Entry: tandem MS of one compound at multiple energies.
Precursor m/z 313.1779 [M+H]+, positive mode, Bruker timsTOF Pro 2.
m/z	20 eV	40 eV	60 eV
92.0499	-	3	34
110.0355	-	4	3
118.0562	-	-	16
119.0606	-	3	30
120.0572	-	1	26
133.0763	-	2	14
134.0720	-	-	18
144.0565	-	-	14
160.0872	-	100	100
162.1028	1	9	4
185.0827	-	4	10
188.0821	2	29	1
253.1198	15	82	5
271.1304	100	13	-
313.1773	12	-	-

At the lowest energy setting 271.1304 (C13H15N6O+) is the base peak; at the highest, 160.0872 (C9H10N3+) is.
Q: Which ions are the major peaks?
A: 271.1304 C13H15N6O+, 253.1198 C13H13N6+, 188.0821 C10H10N3O+, 185.0827 C10H9N4+, 160.0872 C9H10N3+, 144.0565 C8H6N3+, 134.0720 C7H8N3+, 120.0572 C6H6N3+
Q: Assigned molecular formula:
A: C16H20N6O
Q: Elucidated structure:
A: Cc1cc(C(=O)Nc2ccnn2C(C)C)c2c(C)nn(C)c2n1
Q: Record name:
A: 1,3,6-trimethyl-N-[1-(propan-2-yl)-1H-pyrazol-5-yl]-1H-pyrazolo[3,4-b]pyridine-4-carboxamide
